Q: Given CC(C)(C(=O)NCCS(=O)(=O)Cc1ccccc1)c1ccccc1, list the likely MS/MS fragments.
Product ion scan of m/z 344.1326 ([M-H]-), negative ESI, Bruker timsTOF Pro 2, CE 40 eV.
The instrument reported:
strong (>30%): 63.9641
medium (5-30%): 155.0174 169.0342
weak (<5%): 155.0138
CCS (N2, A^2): 181.4
